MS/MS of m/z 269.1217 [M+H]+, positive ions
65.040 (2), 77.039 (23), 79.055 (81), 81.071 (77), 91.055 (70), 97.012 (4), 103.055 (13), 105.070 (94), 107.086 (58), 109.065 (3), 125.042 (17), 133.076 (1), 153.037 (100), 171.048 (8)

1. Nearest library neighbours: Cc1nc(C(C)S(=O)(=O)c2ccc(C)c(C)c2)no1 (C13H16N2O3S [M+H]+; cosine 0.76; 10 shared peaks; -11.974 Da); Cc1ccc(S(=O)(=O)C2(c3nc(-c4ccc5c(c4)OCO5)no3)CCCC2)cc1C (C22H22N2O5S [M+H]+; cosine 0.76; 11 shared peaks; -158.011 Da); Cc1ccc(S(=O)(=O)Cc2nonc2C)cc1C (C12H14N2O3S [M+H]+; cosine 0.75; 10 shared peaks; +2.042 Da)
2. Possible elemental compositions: C12H14F2N4O (+3.2 ppm), C14H20O3S (+4.1 ppm), C12H22F2S2 (+4.9 ppm); 19 CHNOPSFCl formulas within 10 ppm
3. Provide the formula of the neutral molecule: C14H20O3S
4. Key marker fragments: 77.039 = phenyl
5. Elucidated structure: Cc1ccc(S(=O)(=O)CC2CCCCO2)cc1C
6. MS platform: Bruker timsTOF Pro 2
7. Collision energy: 40 eV
8. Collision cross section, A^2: 161.5
